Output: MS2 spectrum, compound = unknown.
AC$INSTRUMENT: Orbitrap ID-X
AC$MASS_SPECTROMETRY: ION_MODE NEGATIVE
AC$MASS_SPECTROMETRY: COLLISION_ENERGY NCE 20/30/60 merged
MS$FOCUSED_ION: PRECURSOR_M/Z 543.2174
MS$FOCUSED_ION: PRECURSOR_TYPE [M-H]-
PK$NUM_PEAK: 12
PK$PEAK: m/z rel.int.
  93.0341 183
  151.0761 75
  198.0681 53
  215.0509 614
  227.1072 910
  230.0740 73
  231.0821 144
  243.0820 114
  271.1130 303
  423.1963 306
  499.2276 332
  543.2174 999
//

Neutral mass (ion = [M-H]-): 543.2174 + 1.0073 = 544.2247 Da.
5 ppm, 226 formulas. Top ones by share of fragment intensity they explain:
C24H39Cl2N6O2P -0.4 ppm, 100%
C21H36N8O5S2 -0.6 ppm, 100%
C33H33FO6 -2.6 ppm, 100%
Fragment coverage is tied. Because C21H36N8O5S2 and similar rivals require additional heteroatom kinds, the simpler C33H33FO6 is chosen (-2.6 ppm; RDBE 17).
How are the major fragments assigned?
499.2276 C32H32FO4-, loss of carbon dioxide (CO2)
243.0820 C18H11O-, loss of C15H21FO5
230.0740 C17H10O-, loss of C16H22FO5
227.1072 C15H15O2-, loss of C18H17FO4
215.0509 C13H8FO2-, loss of C20H24O4
151.0761 C9H11O2-, loss of C24H21FO4
93.0341 C6H5O-, loss of C27H27FO5
So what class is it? Benzenoids > Benzene and substituted derivatives > Diphenylethers
Final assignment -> Etalocib, C33H33FO6, CCCc1c(OCCCOc2cc(O)c(-c3ccc(F)cc3)cc2CC)cccc1Oc1ccccc1C(=O)O
Remember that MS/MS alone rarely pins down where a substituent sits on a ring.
